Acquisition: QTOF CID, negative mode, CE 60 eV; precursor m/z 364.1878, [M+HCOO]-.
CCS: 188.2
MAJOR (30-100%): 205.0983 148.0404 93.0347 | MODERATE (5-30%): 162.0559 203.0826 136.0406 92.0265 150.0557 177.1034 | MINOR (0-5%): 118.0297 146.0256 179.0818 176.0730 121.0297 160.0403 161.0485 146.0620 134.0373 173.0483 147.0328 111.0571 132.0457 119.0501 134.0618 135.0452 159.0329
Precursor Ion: C18H26N3O5-
Formula: C17H25N3O3
Rdbe: 7
Groups: amide, phenol, urea, benzene ring, piperazine
Smiles: C1CN(C(=O)NCC(C)(C)C)CCN1C(=O)c1cccc(O)c1
Name: N-(2,2-dimethylpropyl)-4-(3-hydroxybenzoyl)piperazine-1-carboxamide
